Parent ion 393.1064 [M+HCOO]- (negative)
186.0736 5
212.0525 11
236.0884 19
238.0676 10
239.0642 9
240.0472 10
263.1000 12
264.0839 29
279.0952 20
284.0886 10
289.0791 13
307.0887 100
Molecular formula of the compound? C18H15F3N2O2
What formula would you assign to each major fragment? 307.0887 C18H12FN2O2-; 289.0791 C15H11F2N2O2-; 263.1000 C14H13F2N2O-
If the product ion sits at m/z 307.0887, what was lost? CH4F2O2
Top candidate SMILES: NC(=O)C1CC(F)CN1C(=O)c1ccc(-c2ccc(F)cc2)cc1F
Instrument: Bruker timsTOF Pro 2
Which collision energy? 40 eV
Collision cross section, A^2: 183.9
